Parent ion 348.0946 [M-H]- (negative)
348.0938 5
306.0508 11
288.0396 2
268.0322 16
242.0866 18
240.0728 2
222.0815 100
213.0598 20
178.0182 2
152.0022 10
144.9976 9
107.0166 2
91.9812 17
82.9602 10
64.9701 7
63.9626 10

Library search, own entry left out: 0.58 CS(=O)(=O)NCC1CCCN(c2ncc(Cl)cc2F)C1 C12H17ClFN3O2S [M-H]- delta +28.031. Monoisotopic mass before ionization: 349.1027. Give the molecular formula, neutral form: C14H21ClFN3O2S. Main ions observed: 242.0866 C11H14ClFN3-, 213.0598 C10H11ClFN2-, 91.9812 CH2NO2S-. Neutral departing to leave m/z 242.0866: C3H6O2S. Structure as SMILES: CC(C)S(=O)(=O)NCC1CCCN(c2ncc(Cl)cc2F)C1. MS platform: Bruker timsTOF Pro 2. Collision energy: 40 eV. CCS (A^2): 183.8.
